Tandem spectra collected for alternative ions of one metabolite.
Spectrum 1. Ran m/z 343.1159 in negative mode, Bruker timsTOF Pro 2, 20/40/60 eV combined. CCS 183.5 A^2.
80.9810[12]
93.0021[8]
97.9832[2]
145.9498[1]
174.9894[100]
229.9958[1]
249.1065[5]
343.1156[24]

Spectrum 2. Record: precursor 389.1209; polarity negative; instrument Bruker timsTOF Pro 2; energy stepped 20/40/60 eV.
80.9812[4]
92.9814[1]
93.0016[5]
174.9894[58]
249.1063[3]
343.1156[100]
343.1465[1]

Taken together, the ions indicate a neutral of 344.1232 from 343.1159 as [M-H]-; 344.1227 from 389.1209 as [M+HCOO]-.
- Molecular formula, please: C15H24N2O3S2
- Formula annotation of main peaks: from the [M+HCOO]- precursor, 343.1156 C15H23N2O3S2-; 174.9894 C6H7O2S2-; 93.0016 C2H5O2S-; 80.9812 C4HS-
- Canonical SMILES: CCS(=O)(=O)c1ccc(CNC(=O)N2CCCCCC2C)s1
- Identified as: N-{[5-(ethanesulfonyl)thiophen-2-yl]methyl}-2-methylazepane-1-carboxamide
